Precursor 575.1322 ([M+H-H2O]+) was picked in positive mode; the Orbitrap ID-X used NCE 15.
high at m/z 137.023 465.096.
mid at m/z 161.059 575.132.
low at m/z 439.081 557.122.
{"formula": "C34H24O10", "class": "Phenylpropanoids and polyketides / 2-arylbenzofuran flavonoids", "smiles": "CC12CC(c3ccc(O)cc3O1)C13OC1(c1ccc(O)cc1O)Oc1cc(-c4cc5ccc(O)cc5o4)cc(O)c1C3C2=O", "name": "Mulberrofuran q", "main_genus": "Morus"}
